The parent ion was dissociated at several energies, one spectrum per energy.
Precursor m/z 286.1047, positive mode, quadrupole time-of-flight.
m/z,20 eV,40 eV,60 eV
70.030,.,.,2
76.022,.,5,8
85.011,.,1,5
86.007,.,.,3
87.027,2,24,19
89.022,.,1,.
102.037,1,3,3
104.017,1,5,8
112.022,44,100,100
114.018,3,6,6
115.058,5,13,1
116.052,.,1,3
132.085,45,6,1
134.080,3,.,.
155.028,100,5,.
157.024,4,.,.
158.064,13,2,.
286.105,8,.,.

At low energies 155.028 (C6H7N2OS+) dominates the spectrum; 112.022 (C5H6NS+) does so at high energies.
adduct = [M+H]+
fragments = 158.064 C7H12NOS+; 155.028 C6H7N2OS+; 132.085 C6H14NS+; 115.058 C6H11S+; 112.022 C5H6NS+; 87.027 C4H7S+
formula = C12H19N3OS2
smiles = CC1SCCN(C(=O)NC(C)c2nccs2)C1C
name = 2,3-dimethyl-N-[1-(1,3-thiazol-2-yl)ethyl]thiomorpholine-4-carboxamide
